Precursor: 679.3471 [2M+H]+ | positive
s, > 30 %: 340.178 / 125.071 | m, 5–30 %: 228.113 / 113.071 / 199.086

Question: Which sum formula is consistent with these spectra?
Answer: C18H21N5O2
Question: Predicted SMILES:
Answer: Cc1cc(C)n(-c2ccc(C(=O)NCc3cnn(CCO)c3)cc2)n1
Question: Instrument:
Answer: Bruker timsTOF Pro 2
Question: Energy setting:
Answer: 20/40/60 eV combined
Question: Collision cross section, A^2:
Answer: 246.7
